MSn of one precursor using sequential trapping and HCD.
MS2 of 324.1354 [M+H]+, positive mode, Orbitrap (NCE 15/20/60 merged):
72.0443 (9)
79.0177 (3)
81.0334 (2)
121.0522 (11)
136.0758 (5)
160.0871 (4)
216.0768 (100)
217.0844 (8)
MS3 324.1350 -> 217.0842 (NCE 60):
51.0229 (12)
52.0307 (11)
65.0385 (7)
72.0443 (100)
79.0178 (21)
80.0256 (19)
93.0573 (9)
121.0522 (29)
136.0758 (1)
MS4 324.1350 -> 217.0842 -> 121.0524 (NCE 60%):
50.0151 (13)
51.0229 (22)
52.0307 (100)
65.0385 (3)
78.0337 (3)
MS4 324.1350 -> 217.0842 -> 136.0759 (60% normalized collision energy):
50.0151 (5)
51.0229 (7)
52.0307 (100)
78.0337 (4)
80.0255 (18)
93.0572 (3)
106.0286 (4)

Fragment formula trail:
C18H18N3O3+ -(C7H7O)-> C11H11N3O2+
formula: C18H17N3O3
smiles: Cc1ccccc1OCc1ccc(-c2nc(C#N)c(N(C)C)o2)o1
